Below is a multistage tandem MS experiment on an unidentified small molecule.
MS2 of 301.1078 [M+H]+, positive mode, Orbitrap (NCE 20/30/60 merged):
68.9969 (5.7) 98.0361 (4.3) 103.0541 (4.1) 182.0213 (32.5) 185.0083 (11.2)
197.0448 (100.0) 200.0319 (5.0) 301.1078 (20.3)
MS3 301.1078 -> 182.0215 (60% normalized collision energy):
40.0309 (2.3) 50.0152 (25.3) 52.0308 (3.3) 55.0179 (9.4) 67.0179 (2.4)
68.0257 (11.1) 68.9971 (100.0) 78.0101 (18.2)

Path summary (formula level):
C17H17O5+ -(C9H11)-> C8H6O5+
1. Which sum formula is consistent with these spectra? C17H16O5
2. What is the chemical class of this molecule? Linear 1,3-diarylpropanoids / Cinnamylphenols
3. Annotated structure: COc1cc(O)c(O)c(OC)c1C(=O)C=Cc1ccccc1
